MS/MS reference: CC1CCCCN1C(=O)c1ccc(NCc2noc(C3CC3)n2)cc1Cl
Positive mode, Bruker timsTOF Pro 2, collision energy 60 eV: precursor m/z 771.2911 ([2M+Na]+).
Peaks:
SMALL (0-5%): 98.096
MEDIUM (5-30%): 265.110 126.092
LARGE (30-100%): 287.093
